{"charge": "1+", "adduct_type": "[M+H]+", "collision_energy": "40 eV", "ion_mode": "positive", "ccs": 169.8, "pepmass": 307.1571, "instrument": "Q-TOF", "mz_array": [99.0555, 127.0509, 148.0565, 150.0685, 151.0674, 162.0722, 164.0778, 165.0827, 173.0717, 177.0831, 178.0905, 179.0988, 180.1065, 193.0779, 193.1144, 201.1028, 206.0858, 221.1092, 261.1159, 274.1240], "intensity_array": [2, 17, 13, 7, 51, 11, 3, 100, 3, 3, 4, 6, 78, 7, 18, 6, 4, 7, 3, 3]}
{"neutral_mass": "306.1492", "precursor_ion": "C15H20FN4O2+", "fragments": "180.1065 C10H13FN2+; 165.0827 C9H10FN2+; 151.0674 C8H8FN2+", "formula": "C15H19FN4O2", "rdbe": "8", "groups": "amide, aniline nitrogen, urea, benzene ring, aryl fluoride", "smiles": "CN1CCCN(CC(=O)N2CCNC2=O)c2cc(F)ccc21"}
